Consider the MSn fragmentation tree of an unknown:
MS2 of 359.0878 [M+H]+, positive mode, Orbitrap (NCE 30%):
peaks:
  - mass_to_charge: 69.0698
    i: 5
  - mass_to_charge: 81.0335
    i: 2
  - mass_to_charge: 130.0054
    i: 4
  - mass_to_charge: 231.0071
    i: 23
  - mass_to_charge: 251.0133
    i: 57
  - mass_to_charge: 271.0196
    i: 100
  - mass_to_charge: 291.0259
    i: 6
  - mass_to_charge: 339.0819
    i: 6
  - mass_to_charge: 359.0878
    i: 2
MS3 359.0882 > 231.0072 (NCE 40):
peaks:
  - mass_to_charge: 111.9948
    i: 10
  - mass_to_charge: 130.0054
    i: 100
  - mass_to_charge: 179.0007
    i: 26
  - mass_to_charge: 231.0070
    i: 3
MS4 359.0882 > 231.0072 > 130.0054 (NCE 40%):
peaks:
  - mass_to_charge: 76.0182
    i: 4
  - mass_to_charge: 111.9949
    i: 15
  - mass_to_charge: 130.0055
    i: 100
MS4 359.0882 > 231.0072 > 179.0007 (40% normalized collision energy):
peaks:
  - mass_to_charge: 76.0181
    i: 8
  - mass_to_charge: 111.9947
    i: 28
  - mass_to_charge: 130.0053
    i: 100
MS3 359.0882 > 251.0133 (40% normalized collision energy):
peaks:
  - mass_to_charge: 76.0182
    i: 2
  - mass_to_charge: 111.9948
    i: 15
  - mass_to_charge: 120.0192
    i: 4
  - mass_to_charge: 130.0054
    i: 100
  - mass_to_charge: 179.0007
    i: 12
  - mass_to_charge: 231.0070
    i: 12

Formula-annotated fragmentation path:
C15H15ClF3N4O+ -(C5H11F3)-> C10H4ClN4O+ -(C2N2)-> C8H4ClN2O+
C15H15ClF3N4O+ -(C5H10F2)-> C10H5ClFN4O+
formula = C15H14ClF3N4O
smiles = O=C(NC1CCCC1)c1cnn(-c2ncccc2Cl)c1C(F)(F)F
